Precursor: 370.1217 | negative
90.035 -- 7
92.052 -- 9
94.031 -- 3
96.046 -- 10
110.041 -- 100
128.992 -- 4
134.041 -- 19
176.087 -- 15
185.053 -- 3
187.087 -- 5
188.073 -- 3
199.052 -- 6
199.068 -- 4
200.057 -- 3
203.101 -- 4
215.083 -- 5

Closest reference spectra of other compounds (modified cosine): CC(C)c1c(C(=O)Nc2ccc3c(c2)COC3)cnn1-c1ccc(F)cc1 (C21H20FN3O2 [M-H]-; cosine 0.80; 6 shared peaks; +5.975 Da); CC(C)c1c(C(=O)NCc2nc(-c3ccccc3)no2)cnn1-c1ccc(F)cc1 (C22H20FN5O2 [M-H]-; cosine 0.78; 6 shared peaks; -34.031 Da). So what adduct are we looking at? [M-H]-. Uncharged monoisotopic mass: 371.1281. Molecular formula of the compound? C19H18FN3O4. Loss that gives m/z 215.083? C7H6FNO2. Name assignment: 5-({[1-(4-fluorophenyl)-5-(propan-2-yl)-1H-pyrazol-4-yl]formamido}methyl)furan-2-carboxylic acid. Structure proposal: CC(C)c1c(C(=O)NCc2ccc(C(=O)O)o2)cnn1-c1ccc(F)cc1. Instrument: Bruker timsTOF Pro 2. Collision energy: 60 eV. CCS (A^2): 199.5.
